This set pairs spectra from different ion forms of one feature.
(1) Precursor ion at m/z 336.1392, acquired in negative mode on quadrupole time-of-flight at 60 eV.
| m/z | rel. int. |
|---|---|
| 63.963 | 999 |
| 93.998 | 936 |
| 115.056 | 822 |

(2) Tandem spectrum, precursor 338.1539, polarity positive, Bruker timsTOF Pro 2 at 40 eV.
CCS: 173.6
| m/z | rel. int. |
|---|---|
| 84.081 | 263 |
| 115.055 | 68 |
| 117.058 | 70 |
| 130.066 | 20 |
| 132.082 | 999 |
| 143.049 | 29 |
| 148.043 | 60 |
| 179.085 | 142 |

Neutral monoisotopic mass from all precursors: 337.1465 from 336.1392 as [M-H]-, 337.1466 from 338.1539 as [M+H]+.
{"formula": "C16H23N3O3S", "fragments": "from the [M-H]- precursor, 115.056 C9H7-, 93.998 CH4NO2S-, 63.963 O2S-", "smiles": "CNS(=O)(=O)C1CCCN(C(=O)C2(N)Cc3ccccc3C2)C1", "name": "1-(2-amino-2,3-dihydro-1H-indene-2-carbonyl)-N-methylpiperidine-3-sulfonamide"}
